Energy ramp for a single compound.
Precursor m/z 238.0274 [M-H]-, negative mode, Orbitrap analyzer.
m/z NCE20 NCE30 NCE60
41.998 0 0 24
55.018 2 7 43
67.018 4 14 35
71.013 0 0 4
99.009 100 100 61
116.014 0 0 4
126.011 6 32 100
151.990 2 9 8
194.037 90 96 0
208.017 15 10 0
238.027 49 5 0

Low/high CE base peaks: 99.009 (C4H3O3-) / 126.011 (C6H5ClN-).
What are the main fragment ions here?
208.017 C10H7ClNO2-; 194.037 C10H9ClNO-; 126.011 C6H5ClN-; 99.009 C4H3O3-; 67.018 C4H3O-; 55.018 C3H3O-; 41.998 CNO-
Molecular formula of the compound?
C11H10ClNO3
Which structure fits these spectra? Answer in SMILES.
O=C(O)C1CC(=O)N(c2ccc(Cl)cc2)C1
Give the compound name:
1-(4-chlorophenyl)-5-oxopyrrolidine-3-carboxylic acid
